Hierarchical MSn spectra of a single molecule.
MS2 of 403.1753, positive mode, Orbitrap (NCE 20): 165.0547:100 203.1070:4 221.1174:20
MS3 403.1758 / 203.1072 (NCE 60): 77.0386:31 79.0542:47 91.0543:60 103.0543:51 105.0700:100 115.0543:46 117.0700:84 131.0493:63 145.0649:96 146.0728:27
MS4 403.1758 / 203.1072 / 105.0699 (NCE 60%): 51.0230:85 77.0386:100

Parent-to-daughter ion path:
C22H27O7+, minus C9H12O5 gives C13H15O2+, minus C5H6O2 gives C8H9+
1. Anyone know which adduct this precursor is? [M+H]+
2. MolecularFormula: C22H26O7
3. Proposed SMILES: CCCC1=CC2=C(CO1)C(=O)C(C)(O)C(OC(=O)c1c(C)cc(OC)cc1O)C2
